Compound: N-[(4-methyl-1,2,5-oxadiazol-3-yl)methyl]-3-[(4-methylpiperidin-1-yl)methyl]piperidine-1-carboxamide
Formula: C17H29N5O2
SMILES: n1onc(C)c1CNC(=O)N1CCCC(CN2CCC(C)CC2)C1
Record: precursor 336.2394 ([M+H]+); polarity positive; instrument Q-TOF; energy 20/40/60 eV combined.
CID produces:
mz <- c(336.2400, 295.2129, 279.2182, 223.1807, 197.2017, 180.1136, 124.0759, 112.1124, 98.0966, 70.0651)
intensity <- c(100, 7, 32, 22, 14, 7, 6, 40, 16, 4)
